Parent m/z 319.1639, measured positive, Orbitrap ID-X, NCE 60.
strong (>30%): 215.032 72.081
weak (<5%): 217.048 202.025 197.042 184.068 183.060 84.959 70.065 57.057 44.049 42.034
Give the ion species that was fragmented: [M+H]+
Formula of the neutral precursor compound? C18H23FN2S
What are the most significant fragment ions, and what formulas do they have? 215.032 C13H8FS+; 72.081 C4H10N+; 70.065 C4H8N+; 44.049 C2H6N+
Unsaturation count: 8
Assigned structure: CN(C)CCN(C)Cc1ccccc1Sc1ccccc1F
